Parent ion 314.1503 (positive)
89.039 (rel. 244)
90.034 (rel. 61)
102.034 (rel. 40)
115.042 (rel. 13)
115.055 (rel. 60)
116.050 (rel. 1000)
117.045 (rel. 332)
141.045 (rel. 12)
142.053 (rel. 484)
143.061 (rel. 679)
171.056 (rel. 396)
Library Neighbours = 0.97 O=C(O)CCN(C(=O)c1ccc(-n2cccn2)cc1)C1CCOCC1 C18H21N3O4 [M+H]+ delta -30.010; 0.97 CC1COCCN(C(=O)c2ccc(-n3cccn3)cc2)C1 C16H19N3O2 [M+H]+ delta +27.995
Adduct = [M+H]+
Candidate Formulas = C17H19N3O3 (+1.2 ppm), C10H25ClN5O2P (-1.3 ppm), C15H24NO4P (-4.1 ppm), C16H24ClNO3 (-4.6 ppm); 35 CHNOPSFCl formulas within 10 ppm
Formula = C17H19N3O3
Name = 3-{N-cyclopropyl-1-[4-(1H-pyrazol-1-yl)phenyl]formamido}-2-methylpropanoic acid
Smiles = c1cc(-n2cccn2)ccc1C(=O)N(CC(C)C(=O)O)C1CC1
Instrument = Bruker timsTOF Pro 2
Collision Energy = 60 eV
Ccs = 172.9
